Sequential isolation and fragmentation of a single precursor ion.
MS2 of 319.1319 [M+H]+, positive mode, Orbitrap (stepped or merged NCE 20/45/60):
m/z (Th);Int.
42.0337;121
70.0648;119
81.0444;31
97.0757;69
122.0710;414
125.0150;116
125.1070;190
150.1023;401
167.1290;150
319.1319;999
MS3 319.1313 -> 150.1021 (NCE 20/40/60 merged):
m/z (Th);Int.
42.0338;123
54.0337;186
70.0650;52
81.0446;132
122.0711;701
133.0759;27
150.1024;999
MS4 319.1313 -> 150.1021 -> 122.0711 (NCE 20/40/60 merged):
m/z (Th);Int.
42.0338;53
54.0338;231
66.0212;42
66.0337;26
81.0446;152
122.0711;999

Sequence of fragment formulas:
C16H20ClN4O+ -(C8H8ClNO)-> C8H12N3+ -(C2H4)-> C6H8N3+
Proposed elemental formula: C16H19ClN4O. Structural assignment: CCn1nc(C)c(C=NNC(=O)Cc2ccc(Cl)cc2)c1C.
